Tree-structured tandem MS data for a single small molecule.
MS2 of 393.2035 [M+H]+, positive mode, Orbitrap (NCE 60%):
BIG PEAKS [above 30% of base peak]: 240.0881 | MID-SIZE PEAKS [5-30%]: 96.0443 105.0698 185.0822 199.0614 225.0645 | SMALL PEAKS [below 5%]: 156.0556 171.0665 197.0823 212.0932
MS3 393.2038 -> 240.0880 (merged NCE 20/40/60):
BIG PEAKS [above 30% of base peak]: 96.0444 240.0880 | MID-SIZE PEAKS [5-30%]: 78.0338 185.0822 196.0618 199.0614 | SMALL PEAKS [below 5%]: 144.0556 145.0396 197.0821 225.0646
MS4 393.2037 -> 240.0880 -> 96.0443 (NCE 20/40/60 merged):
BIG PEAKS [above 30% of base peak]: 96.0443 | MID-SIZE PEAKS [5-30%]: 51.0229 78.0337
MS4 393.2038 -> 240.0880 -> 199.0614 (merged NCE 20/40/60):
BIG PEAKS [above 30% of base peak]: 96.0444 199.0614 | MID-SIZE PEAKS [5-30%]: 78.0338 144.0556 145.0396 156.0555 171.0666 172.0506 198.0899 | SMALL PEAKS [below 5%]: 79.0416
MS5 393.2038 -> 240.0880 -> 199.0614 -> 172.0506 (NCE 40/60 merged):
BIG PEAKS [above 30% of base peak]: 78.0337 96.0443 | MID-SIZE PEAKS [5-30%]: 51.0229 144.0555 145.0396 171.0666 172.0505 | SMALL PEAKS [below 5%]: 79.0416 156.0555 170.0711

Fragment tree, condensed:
C21H25N6O2+ -(C9H15NO)-> C12H10N5O+ -(C2H3N)-> C10H7N4O+ -(CHN)-> C9H6N3O+
{"formula": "C21H24N6O2", "smiles": "COC1C2CC3CN(C(=O)Nc4c(-c5cnn(C)c5)nc5ccccn45)C1C3C2"}
